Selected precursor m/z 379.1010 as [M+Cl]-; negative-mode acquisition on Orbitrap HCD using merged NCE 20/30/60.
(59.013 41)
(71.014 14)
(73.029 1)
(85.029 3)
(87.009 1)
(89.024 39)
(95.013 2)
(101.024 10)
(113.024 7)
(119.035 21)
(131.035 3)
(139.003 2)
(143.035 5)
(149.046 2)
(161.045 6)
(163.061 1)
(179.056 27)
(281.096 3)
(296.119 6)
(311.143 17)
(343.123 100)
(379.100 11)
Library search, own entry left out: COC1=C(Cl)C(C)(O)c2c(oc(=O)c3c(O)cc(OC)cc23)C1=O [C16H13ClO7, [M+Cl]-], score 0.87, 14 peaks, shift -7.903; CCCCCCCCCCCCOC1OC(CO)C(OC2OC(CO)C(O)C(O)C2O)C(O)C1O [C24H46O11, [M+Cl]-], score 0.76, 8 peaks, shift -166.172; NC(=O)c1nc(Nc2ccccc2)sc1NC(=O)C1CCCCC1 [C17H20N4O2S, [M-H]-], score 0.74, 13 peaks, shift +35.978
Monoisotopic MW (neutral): 344.1319
Elemental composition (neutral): C12H24O11
What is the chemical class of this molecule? Fatty Acyls / Fatty acyl glycosides
From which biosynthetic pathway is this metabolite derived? Carbohydrates; Saccharides; Disaccharides
Please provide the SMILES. OCC(O)C(O)C(OC1OC(CO)C(O)C(O)C1O)C(O)CO
Producer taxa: Helianthus annuus
